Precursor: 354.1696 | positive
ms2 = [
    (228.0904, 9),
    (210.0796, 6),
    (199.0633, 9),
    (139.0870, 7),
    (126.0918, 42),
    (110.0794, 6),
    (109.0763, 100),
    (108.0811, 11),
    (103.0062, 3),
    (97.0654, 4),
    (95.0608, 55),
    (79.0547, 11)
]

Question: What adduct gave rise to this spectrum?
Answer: [M+H]+
Question: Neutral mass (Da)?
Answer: 353.1619
Question: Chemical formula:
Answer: C16H24ClN5O2
Question: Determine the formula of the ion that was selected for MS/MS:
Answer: C16H25ClN5O2+
Question: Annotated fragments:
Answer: 126.0918 C7H12NO+; 109.0763 C6H9N2+; 108.0811 C7H10N+; 95.0608 C5H7N2+; 79.0547 C6H7+
Question: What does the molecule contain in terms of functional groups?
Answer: alcohol; methoxy; secondary amine; pyrazole; aryl chloride
Question: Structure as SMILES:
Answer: COCn1ncc(C)c1CNC1CC(Cn2cc(Cl)cn2)CC1O
Question: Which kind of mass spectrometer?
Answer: Bruker timsTOF Pro 2
Question: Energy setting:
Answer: 40 eV
Question: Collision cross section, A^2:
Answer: 179.6
